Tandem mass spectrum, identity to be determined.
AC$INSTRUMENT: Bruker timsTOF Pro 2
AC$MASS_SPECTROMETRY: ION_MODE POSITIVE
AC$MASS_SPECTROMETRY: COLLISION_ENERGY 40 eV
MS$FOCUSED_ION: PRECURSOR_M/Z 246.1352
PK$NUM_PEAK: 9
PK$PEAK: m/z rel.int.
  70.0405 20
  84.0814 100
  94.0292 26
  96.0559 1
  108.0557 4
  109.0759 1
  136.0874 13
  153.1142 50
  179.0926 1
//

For [M+H]+ the neutral molecule weighs 246.1352 - 1.0073 = 245.1279.
10 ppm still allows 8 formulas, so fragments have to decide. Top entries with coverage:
C12H15N5O +1.1 ppm, 100%
C9H16FN5O2 -3.6 ppm, 99%
C10H20N3O2P -5.7 ppm, 100%
Fragment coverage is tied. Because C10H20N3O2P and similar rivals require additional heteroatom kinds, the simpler C12H15N5O is chosen (+1.1 ppm; RDBE 8).
Observed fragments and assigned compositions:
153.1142 C7H13N4+, loss of C5H3NO
136.0874 C7H10N3+, loss of C5H6N2O
108.0557 C5H6N3+, loss of C7H10N2O
94.0292 C5H4NO+, loss of C7H12N4
84.0814 C5H10N+, loss of C7H6N4O; tetrahydropyridinium (piperidine type)
70.0405 C2H4N3+, loss of C10H12N2O
Matched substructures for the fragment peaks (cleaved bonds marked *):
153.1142 *N1CCCCC1c1nc[nH]n1
136.0874 *CCCCC(*)c1nc[nH]n1
108.0557 *CCC(*)c1nc[nH]n1
94.0292 *C(=O)c1ccc[nH]1
Pretty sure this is c1nc(C2CCCCN2C(=O)c2ccc[nH]2)n[nH]1 - formula checks out as C12H15N5O.
